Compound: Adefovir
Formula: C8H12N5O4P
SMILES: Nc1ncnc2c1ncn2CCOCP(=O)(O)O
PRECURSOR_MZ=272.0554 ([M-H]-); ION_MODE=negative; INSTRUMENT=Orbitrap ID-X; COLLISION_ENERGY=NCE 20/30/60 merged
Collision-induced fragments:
TALL: m/z 134.0465 137.0001 272.0542
MEDIUM: m/z 62.9636 80.9741 92.0248 107.0357 110.9846
